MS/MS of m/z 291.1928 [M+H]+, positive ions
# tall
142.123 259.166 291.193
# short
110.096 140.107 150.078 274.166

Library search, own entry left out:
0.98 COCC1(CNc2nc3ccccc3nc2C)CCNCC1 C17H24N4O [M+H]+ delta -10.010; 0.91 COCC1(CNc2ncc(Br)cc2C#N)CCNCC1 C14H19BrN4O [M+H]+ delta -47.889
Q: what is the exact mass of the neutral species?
290.1855
What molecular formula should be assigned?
C14H22N6O
Top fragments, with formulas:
259.166 C13H19N6+, 142.123 C8H16NO+
Structural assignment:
COCC1(CNc2nccn3c(C)nnc23)CCNCC1
MS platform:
Orbitrap ID-X
Energy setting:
NCE 20
